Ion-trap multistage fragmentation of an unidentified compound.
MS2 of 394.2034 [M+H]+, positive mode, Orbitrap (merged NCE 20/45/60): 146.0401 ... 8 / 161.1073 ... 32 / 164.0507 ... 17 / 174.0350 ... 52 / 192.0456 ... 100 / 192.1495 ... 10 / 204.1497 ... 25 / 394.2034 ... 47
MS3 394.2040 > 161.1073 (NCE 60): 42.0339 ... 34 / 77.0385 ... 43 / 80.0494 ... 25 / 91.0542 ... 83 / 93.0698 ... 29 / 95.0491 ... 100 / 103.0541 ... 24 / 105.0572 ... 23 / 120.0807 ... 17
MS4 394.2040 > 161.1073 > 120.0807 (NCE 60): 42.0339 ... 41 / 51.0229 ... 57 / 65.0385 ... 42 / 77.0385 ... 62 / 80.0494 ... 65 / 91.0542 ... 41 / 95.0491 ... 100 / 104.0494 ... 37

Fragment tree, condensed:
C22H25FN5O+ -(C12H12FN3O)-> C10H13N2+ -(C2H3N)-> C8H10N+
Formula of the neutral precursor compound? C22H24FN5O
Structural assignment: Cc1nc(C2CCN(C(=O)c3cc(F)cc4cccnc34)CC2)c2n1CCNC2
